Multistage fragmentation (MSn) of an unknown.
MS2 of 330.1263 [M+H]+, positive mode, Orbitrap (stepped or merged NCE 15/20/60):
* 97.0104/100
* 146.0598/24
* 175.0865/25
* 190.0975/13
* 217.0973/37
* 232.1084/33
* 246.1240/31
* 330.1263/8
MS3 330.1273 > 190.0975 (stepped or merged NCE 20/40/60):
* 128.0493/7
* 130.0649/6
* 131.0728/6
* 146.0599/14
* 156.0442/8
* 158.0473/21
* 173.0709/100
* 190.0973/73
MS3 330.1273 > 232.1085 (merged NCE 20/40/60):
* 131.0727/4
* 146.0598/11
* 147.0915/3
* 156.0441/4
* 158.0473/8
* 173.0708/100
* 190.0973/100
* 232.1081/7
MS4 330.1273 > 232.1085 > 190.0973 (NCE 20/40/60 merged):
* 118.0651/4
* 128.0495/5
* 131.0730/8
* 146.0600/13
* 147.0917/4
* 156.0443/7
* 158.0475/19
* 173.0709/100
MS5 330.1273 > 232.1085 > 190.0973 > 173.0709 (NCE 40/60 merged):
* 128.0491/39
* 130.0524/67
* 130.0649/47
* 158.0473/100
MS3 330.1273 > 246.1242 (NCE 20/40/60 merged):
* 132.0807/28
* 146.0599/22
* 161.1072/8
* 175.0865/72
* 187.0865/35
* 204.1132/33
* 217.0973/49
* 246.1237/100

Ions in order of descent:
C17H20N3O2S+ -(C7H8OS)-> C10H12N3O+
C17H20N3O2S+ -(C5H6S)-> C12H14N3O2+ -(C2H2O)-> C10H12N3O+ -(H3N)-> C10H9N2O+
C17H20N3O2S+ -(C4H4S)-> C13H16N3O2+
1. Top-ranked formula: C17H19N3O2S
2. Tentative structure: CC(=O)N1CCc2ccc(NC(=O)NCc3cccs3)cc2C1
